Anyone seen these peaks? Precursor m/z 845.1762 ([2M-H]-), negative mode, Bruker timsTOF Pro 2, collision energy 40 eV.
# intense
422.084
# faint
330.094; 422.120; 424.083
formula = C18H21N3O5S2
